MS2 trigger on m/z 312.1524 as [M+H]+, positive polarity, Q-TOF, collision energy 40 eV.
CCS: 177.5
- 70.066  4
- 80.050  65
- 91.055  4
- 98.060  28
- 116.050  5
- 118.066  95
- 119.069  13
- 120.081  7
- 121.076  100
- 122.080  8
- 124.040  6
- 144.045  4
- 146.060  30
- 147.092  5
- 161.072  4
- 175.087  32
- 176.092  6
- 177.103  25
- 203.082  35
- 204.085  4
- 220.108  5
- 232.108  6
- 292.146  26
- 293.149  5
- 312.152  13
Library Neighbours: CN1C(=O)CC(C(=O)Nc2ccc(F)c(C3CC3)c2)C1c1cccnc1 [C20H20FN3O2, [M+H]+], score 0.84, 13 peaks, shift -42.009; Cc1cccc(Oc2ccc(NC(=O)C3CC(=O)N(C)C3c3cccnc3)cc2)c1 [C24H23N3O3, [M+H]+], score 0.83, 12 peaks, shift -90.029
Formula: C15H19F2N3O2
Groups: amide, lactam, pyridine
Smiles: CN1C(=O)CC(C(=O)NCCC(C)(F)F)C1c1cccnc1
Name: (2R,3R)-N-(3,3-difluorobutyl)-1-methyl-5-oxo-2-(pyridin-3-yl)pyrrolidine-3-carboxamide
